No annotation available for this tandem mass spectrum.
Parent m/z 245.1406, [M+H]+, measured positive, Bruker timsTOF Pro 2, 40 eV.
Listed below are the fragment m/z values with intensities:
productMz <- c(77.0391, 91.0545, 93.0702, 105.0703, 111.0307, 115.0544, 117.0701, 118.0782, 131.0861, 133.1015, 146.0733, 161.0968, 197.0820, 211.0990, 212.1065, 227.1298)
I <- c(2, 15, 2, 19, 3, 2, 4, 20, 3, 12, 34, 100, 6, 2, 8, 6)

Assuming [M+H]+, subtracting the adduct gives 245.1406 - 1.0073 = 244.1333 Da for the neutral.
10 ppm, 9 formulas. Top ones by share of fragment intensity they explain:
C10H17FN4O2 -0.9 ppm, 90%
C11H21N2O2P -3.0 ppm, 44%
C13H16N4O +3.7 ppm, 97%
Result: C13H16N4O explains the most MS/MS signal at +3.7 ppm, RDBE 8.
Can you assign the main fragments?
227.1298 C13H15N4+, loss of water (H2O)
212.1065 C12H12N4+, loss of CH5O
197.0820 C11H9N4+, loss of C2H8O
161.0968 C11H13O+, loss of C2H4N4
133.1015 C10H13+, loss of C3H4N4O
118.0782 C9H10+, loss of C4H7N4O
117.0701 C9H9+, loss of C4H8N4O
Interpreted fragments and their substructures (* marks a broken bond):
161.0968 *C(=O)c1ccc(C(C)(C)C)cc1
133.1015 *c1ccc(C(C)(C)C)cc1
So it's CC(C)(C)c1ccc(C(=O)Nc2nnc[nH]2)cc1, which fits C13H16N4O.
